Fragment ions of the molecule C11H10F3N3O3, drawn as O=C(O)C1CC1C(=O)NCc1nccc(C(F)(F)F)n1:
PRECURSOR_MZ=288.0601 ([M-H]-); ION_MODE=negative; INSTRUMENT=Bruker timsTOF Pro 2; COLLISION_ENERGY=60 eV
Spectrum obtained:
68.9963:16[CF3-] 88.0063:17[C5N2-] 89.0142:22[C5HN2-] 109.0207:35[C5H2FN2-] 116.0249:18[C6H2N3-] 129.0256:13[C5H3F2N2-] 134.0136:13 136.0314:100[C6H3FN3-]
